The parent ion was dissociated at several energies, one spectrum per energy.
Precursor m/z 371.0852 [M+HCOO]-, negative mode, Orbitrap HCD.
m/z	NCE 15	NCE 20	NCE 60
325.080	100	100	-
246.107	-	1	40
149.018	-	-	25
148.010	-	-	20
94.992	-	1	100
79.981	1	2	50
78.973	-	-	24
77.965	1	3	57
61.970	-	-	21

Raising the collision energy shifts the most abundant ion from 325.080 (C13H17N4O2S2-) to 94.992 (H3N2O2S-).
FRAGMENTS: 325.080 C13H17N4O2S2-, 246.107 C13H16N3S-, 149.018 C7H5N2S-, 148.010 C7H4N2S-, 94.992 H3N2O2S-, 79.981 H2NO2S-, 78.973 HNO2S-, 77.965 NO2S-
FORMULA: C13H18N4O2S2
SMILES: O=S(N)(=O)NCC1CCCN(c2nc3ccccc3s2)C1
